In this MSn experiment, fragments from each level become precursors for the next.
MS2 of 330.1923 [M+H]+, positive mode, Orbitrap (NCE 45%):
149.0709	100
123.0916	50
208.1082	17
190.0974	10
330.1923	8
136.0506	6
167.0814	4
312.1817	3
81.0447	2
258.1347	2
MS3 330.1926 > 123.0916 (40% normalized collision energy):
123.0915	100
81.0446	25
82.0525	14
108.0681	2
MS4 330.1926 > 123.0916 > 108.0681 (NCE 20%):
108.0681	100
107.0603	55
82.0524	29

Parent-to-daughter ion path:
C17H24N5O2+ -(C10H13N3O2)-> C7H11N2+ -(CH3)-> C6H8N2+
1. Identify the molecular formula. C17H23N5O2
2. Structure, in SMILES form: Cn1nc(C2CCCOC2)cc1NC(=O)c1cnc2n1CCCC2
